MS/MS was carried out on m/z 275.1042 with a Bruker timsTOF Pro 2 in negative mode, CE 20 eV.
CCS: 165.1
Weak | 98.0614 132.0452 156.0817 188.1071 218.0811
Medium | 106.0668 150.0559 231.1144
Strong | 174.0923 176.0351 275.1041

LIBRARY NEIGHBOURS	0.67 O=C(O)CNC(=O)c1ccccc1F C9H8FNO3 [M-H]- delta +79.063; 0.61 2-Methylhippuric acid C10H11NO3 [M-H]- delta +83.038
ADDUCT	[M-H]-
NEUTRAL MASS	276.1110
CANDIDATE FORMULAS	C14H22ClFS (0.0 ppm), C9H19F3N2O2S (-1.7 ppm), C14H16N2O4 (+1.7 ppm), C11H20ClF3O2 (+3.9 ppm), C12H13FN6O (-7.3 ppm); 24 CHNOPSFCl formulas within 10 ppm
FORMULA	C14H16N2O4
FRAGMENTS	231.1144 C13H15N2O2-, 176.0351 C9H6NO3-, 174.0923 C11H12NO-, 150.0559 C8H8NO2-, 106.0668 C7H8N-
RDBE	8
SMILES	O=C(O)c1ccc(C)c(NC(=O)C2(C(=O)NC)CC2)c1
